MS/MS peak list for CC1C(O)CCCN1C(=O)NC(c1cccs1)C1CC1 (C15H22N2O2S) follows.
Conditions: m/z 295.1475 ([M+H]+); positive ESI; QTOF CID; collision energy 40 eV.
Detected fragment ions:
moz = 77.0388, h = 2, ion = C6H5+; moz = 91.0549, h = 9; moz = 93.0705, h = 4; moz = 97.0111, h = 47, ion = C5H5S+
moz = 98.0968, h = 4, ion = C6H12N+; moz = 99.0809, h = 4, ion = C6H11O+; moz = 103.0546, h = 29; moz = 104.0620, h = 11
moz = 109.0109, h = 5, ion = C6H5S+; moz = 122.0190, h = 4, ion = C7H6S+; moz = 135.0269, h = 17, ion = C8H7S+; moz = 137.0423, h = 100, ion = C8H9S+
